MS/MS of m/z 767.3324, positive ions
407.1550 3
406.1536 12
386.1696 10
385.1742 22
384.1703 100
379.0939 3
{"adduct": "[2M+H]+", "formula": "C16H25N5O4S", "instrument": "Bruker timsTOF Pro 2", "collision_energy": "20 eV", "ccs": "261.9"}
